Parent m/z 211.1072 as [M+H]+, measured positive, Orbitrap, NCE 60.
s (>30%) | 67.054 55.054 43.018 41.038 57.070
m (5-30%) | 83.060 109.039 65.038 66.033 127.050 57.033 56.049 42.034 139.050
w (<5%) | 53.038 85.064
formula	C10H14N2O3
groups	carboxylic acid; pyrazole
smiles	Cc1c(C(=O)O)cnn1C1CCOCC1
